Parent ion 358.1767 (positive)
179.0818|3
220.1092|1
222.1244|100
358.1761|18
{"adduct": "[M+H]+", "candidate_formulas": "C19H23N3O4 (+1.6 ppm), C12H20FN9O3 (+5.9 ppm), C15H25FN5O2P (-10.0 ppm); 55 CHNOPSFCl formulas within 10 ppm", "formula": "C19H23N3O4", "fragments": "222.1244 C11H16N3O2+", "smiles": "COc1ccc2c(c1)CN(C(=O)c1n[nH]c3c1CC(C)OC3C)CCO2", "instrument": "Bruker timsTOF Pro 2", "collision_energy": "20 eV", "ccs": "188.1"}
